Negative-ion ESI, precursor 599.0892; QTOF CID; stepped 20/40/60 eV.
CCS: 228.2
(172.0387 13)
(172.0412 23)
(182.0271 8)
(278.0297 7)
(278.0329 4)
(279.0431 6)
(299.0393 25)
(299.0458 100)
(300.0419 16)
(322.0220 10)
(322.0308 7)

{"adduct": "[2M-H]-", "formula": "C14H9FN4OS", "rdbe": "12"}
